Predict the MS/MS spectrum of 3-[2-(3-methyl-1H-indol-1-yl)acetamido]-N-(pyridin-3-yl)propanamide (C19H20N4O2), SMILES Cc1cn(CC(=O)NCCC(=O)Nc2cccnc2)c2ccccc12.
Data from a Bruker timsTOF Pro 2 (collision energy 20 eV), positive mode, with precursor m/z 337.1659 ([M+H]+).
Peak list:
Dominant | 243.113 [C14H15N2O2+], 337.166 [C19H21N4O2+]
Intermediate | 95.061 [C5H7N2+], 144.081 [C10H10N+], 201.103 [C12H13N2O+]
Minor | 149.072 [C8H9N2O+], 172.076 [C11H10NO+]
